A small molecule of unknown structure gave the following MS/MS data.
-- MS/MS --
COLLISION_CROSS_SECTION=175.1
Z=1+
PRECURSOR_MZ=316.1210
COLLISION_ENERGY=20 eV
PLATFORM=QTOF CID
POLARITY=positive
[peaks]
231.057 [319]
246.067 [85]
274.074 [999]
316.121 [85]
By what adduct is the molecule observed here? [M+H]+
How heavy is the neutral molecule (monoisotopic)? 315.1132
The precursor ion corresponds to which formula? C15H15FN5O2+
Annotated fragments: 274.074 C12H9FN5O2+
What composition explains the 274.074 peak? C12H9FN5O2+
What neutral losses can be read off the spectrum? C3H6 (propene) to 274.074
Neutral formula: C15H14FN5O2
rdbe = 11
functional_groups: amide; benzene ring; furan; aryl fluoride
Molecular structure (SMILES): c1cocc1C(=O)Nc1ccc(-c2nnnn2C(C)C)c(F)c1
